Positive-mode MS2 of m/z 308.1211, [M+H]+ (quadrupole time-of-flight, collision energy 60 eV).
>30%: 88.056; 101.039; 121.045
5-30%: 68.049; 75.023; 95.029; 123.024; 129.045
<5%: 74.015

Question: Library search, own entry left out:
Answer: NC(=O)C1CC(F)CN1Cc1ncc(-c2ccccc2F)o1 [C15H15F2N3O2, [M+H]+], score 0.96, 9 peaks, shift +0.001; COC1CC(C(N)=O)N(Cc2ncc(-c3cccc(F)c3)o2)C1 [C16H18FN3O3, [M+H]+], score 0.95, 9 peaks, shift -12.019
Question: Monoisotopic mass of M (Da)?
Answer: 307.1132
Question: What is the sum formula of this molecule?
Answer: C15H15F2N3O2
Question: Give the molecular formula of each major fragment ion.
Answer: 95.029 C6H4F+, 88.056 C4H7FN+, 75.023 C6H3+, 68.049 C4H6N+
Question: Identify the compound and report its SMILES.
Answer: FC1CC(C(N)=O)N(Cc2ncc(-c3cccc(F)c3)o2)C1
